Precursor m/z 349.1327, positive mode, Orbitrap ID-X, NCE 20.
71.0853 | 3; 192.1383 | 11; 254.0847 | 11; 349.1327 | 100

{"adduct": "[M+H]+", "candidate_formulas": "C16H20N4O3S (-0.5 ppm), C13H27ClFO5P (-4.1 ppm), C11H15F3N8O2 (-4.5 ppm); 42 CHNOPSFCl formulas within 5 ppm", "formula": "C16H20N4O3S", "smiles": "CCC(C)(C)C(=O)Nc1ccc(S(=O)(=O)Nc2ncccn2)cc1", "name": "2,2-dimethyl-N-[4-(pyrimidin-2-ylsulfamoyl)phenyl]butanamide"}
